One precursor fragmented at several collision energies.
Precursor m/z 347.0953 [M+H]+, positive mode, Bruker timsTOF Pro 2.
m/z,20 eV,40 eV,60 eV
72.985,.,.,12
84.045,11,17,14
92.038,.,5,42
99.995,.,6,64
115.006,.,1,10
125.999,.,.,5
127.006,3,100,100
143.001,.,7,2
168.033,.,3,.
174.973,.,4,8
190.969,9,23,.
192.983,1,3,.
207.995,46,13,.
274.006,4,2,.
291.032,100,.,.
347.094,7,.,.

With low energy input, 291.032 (C9H12ClN4O3S+) is the prominent product ion; with high energy input, 127.006 (C5H4ClN2+) is.
Best-fit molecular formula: C13H19ClN4O3S. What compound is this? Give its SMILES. CC(C)(C)N1CC(NS(=O)(=O)c2cc(Cl)cnc2N)CC1=O.
